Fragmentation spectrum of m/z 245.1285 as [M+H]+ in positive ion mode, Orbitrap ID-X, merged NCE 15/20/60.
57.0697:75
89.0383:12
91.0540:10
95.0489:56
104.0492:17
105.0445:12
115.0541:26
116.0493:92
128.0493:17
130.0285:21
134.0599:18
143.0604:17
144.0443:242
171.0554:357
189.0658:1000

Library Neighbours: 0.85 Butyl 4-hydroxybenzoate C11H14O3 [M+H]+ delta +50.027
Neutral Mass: 244.1212
Formula: C14H16N2O2
Fragments: 189.0658 C10H9N2O2+; 171.0554 C10H7N2O+; 57.0697 C4H9+
Rdbe: 8
Smiles: CC(C)(C)n1ncc(C(=O)O)c1-c1ccccc1
